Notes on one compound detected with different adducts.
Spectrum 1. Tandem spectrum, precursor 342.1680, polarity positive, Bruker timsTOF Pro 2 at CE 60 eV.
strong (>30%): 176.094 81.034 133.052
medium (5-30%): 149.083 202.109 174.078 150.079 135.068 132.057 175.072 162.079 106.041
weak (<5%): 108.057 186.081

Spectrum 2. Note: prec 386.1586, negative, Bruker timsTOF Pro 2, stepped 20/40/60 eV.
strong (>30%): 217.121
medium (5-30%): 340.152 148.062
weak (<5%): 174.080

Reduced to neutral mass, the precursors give 341.1607 from 342.1680 as [M+H]+, 341.1604 from 386.1586 as [M+HCOO]-.
Question: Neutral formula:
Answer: C16H19N7O2
Question: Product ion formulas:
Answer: from the [M+H]+ precursor, 202.109 C10H12N5+; 176.094 C8H10N5+; 174.078 C8H8N5+; 133.052 C6H5N4+; 81.034 C5H5O+
Question: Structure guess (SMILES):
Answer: Cn1ncc2c(N3CCN(C(=O)NCc4ccco4)CC3)ncnc21
